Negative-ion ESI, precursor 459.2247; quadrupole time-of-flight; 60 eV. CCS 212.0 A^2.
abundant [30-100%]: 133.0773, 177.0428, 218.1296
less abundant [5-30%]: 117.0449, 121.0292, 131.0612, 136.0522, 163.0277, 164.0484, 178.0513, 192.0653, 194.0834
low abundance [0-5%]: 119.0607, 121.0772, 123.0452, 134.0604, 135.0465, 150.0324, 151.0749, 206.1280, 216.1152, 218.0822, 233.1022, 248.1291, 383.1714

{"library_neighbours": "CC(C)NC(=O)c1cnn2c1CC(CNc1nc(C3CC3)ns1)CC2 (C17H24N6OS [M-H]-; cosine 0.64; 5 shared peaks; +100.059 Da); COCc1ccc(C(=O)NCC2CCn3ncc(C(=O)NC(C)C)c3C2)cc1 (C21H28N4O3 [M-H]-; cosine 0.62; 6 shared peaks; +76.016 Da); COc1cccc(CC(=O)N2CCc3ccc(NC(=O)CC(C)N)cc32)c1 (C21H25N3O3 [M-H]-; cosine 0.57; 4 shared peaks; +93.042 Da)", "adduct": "[M+HCOO]-", "neutral_mass": "414.2267", "formula": "C22H30N4O4", "smiles": "COc1cc(C)c(C(=O)NCC2CCn3ncc(C(=O)NC(C)C)c3C2)cc1OC"}
